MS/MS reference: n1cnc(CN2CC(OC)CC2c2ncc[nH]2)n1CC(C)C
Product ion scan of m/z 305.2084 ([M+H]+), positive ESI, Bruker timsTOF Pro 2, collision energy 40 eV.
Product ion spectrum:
abundant (above 30% of base peak): 149.083	119.061	80.050	148.088	95.061	205.146
less abundant (5-30%): 180.114	112.076	107.061	86.061	69.046	121.076	138.104
low abundance (below 5%): 82.041	81.046	70.041
